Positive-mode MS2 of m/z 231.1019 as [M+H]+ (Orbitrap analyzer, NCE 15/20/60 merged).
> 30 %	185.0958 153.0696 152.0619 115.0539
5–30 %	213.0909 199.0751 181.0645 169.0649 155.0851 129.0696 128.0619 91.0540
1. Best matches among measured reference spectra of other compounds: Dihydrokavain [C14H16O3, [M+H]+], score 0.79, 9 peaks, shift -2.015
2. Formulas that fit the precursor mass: C6H16ClFN4O2 (+0.2 ppm), C14H14O3 (+1.4 ppm), C7H14N6OS (-1.5 ppm), C12H16F2S (+2.4 ppm); 7 CHNOPSFCl formulas within 5 ppm
3. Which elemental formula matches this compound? C14H14O3
4. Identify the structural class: Kavalactones
5. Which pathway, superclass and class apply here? Shikimates and Phenylpropanoids; Styrylpyrones
6. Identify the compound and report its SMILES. COC1=CC(=O)OC(C=Cc2ccccc2)C1
7. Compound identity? Kawain
8. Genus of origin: Piper
